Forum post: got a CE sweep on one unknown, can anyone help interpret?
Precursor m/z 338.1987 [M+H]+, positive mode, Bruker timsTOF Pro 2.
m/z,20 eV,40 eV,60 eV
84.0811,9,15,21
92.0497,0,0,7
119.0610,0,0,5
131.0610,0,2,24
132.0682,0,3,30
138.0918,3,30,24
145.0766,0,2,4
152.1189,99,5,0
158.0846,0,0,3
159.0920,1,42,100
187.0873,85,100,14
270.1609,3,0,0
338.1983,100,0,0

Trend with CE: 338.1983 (C19H24N5O+) dominant early, 159.0920 (C10H11N2+) dominant late.
FORMULA: C19H23N5O
SMILES: O=C(CCCc1nc2ccccc2[nH]1)N1CCCC1Cn1cccn1
